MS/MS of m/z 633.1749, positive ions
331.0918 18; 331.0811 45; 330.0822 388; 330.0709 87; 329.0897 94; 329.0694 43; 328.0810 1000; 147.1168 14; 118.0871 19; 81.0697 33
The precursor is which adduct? [2M+Na]+. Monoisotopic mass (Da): 305.0931. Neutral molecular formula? C15H16ClN3O2. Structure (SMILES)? O=c1c(Cl)c(NCC2CCCO2)cnn1-c1ccccc1. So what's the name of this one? 4-chloro-5-{[(oxolan-2-yl)methyl]amino}-2-phenyl-2,3-dihydropyridazin-3-one. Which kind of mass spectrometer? Bruker timsTOF Pro 2. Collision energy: 60 eV. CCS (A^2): 261.0.
